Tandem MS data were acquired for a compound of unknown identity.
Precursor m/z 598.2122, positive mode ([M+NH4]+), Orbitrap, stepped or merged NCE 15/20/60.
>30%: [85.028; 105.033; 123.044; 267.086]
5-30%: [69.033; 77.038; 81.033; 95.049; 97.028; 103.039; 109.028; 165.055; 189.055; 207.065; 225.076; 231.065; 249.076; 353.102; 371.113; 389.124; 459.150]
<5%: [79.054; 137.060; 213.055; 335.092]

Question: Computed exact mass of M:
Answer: 580.1792
Question: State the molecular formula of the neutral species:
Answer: C27H32O14
Question: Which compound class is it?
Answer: Carbohydrates and carbohydrate conjugates
Question: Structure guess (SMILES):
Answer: O=C(OCC1OC(Oc2ccc(O)cc2COC(=O)C2(O)C(O)CCC(O)C2O)C(O)C(O)C1O)c1ccccc1
